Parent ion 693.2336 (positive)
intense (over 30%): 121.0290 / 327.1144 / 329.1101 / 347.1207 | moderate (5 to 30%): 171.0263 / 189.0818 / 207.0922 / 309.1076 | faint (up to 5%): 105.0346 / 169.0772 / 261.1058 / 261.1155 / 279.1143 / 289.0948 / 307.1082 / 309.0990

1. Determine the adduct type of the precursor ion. [2M+H]+
2. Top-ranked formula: C18H16F2N2O3
3. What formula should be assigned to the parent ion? C36H33F4N4O6+
4. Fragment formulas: 347.1207 C18H17F2N2O3+, 329.1101 C18H15F2N2O2+, 327.1144 C18H16FN2O3+, 307.1082 C18H15N2O3+, 207.0922 C14H11N2+
5. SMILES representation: c1(C(=O)Nc2ccc3c(c2)CCCC(=O)N3)ccccc1OC(F)F
6. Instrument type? Bruker timsTOF Pro 2
7. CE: 60 eV
8. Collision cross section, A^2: 280.0
